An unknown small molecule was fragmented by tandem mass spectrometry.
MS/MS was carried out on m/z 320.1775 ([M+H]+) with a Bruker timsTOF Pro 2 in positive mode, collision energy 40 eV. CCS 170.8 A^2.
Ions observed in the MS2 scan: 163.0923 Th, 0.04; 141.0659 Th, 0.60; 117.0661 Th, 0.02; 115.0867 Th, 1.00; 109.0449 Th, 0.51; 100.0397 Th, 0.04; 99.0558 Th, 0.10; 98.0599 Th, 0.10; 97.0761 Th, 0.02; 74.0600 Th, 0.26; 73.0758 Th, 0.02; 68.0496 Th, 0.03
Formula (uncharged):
C17H22FN3O2
Moieties:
amide, urea, benzene ring, aryl fluoride
Structure, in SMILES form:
CC(=O)NC1CN(C(=O)NCC2(c3ccc(F)cc3)CCC2)C1
